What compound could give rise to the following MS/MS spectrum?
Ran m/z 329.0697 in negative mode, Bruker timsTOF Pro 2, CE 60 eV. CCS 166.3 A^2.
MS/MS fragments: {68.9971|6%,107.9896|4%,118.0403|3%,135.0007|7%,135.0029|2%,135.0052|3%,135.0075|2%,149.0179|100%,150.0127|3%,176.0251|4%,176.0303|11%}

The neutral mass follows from [M-H]- as 329.0697 + 1.0073 = 330.0770 Da.
Taking C13H13F3N4OS from the 83 candidates at 10 ppm (+2.3 ppm error, RDBE 8).
Interpretation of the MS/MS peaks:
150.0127 C6H4N3S-, loss of C7H8F3NO
149.0179 C7H5N2S-, loss of C6H7F3N2O
135.0007 C6H3N2S-, loss of C7H9F3N2O
68.9971 CF3-, loss of C12H12N4OS
Which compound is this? 1-{thieno[3,2-d]pyrimidin-4-yl}-N-(2,2,2-trifluoroethyl)pyrrolidine-2-carboxamide, C13H13F3N4OS, SMILES O=C(NCC(F)(F)F)C1CCCN1c1ncnc2ccsc12.
